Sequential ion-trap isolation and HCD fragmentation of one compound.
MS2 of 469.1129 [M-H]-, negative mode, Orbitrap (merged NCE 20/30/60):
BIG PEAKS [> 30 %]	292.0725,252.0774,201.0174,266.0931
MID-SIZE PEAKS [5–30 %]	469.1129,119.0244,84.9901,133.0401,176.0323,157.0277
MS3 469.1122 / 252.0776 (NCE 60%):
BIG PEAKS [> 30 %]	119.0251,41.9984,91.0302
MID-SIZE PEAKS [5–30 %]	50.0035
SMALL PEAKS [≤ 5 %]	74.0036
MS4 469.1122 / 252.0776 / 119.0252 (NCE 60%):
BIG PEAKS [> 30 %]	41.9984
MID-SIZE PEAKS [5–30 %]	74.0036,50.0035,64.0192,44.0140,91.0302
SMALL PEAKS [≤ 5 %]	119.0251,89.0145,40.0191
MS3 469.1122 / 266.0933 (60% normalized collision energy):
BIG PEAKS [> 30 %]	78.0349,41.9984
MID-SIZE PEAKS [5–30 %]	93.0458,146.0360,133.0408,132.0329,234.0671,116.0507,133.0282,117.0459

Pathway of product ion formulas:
C23H16F3N4O4-, minus C9H6F3NO2 gives C14H10N3O2-
C23H16F3N4O4-, minus C8H4F3NO2 gives C15H12N3O2-
1. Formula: C23H17F3N4O4
2. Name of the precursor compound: 2-{3-benzyl-2,4-dioxo-1H,2H,3H,4H-pyrido[3,2-d]pyrimidin-1-yl}-N-[4-(trifluoromethoxy)phenyl]acetamide
3. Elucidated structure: O=C(Cn1c(=O)n(Cc2ccccc2)c(=O)c2ncccc21)Nc1ccc(OC(F)(F)F)cc1
